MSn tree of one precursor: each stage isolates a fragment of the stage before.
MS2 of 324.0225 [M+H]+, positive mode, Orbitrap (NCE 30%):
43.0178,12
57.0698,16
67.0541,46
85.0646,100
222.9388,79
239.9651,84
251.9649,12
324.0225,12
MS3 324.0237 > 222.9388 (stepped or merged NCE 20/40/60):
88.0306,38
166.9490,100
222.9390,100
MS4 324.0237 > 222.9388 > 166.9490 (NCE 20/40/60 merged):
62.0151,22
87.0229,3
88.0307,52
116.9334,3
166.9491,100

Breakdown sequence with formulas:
C14H15BrNO3+ -(C5H11NO)-> C9H4BrO2+ -(C2O2)-> C7H4Br+
FORMULA	C14H14BrNO3
SMILES	O1CCCC1CNC(=O)c1cc2cc(Br)ccc2o1
